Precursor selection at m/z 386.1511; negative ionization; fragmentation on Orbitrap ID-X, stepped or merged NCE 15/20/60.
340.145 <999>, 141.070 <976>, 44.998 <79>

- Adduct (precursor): [M+HCOO]-
- Provide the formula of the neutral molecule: C22H19N3O
- Structure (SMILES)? Cc1nc2ccc(NC(=O)Cc3cccc4ccccc34)cc2nc1C
